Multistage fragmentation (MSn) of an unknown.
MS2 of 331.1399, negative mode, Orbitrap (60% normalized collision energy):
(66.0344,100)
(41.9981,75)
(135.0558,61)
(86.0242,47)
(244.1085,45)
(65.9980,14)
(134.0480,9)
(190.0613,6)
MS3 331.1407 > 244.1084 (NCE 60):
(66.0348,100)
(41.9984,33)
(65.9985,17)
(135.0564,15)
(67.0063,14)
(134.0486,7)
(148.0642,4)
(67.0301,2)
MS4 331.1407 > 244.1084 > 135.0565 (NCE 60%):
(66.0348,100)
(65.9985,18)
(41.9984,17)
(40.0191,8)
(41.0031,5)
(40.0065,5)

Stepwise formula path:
C16H19N4O4- -(C3H5NO2)-> C13H14N3O2- -(C6H7NO)-> C7H7N2O-
Question: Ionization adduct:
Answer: [M-H]-
Question: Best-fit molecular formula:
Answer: C16H20N4O4
Question: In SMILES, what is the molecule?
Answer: O=C(c1cc(=O)[nH]c(C2CC2)n1)N1CCC(N2CCOC2=O)CC1
